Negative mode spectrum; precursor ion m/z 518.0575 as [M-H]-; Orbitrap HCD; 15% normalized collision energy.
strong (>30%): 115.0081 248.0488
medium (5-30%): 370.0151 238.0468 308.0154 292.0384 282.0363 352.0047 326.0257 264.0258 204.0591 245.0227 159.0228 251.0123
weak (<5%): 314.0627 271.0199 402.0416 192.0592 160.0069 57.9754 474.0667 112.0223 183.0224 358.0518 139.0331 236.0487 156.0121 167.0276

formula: C16H21N7O7S3
fragments: 245.0227 C8H9N2O5S-; 159.0228 C5H7N2O2S-; 115.0081 C2H3N4S-
name: Cefminox
smiles: COC1(NC(=O)CSCC(N)C(=O)O)C(=O)N2C(C(=O)O)=C(CSc3nnnn3C)CSC21
